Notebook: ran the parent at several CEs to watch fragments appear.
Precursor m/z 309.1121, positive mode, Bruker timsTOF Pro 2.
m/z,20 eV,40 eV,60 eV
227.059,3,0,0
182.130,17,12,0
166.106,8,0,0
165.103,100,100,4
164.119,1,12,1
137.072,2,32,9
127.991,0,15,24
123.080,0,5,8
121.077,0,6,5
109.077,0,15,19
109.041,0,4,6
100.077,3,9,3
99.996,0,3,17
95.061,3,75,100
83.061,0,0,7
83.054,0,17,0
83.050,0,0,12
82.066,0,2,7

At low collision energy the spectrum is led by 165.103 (C9H13N2O+); at high energy, 95.061 (C5H7N2+) takes over.
Precursor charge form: [M+H]+. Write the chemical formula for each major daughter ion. 182.130 C9H16N3O+; 165.103 C9H13N2O+; 164.119 C9H14N3+; 127.991 C5H3ClNO+; 109.077 C6H9N2+; 99.996 C4H3ClN+; 95.061 C5H7N2+; 83.050 C5H7O+. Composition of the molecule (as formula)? C14H17ClN4O2. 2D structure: Cn1cc(C2OCCCC2NC(=O)c2cc(Cl)c[nH]2)cn1.
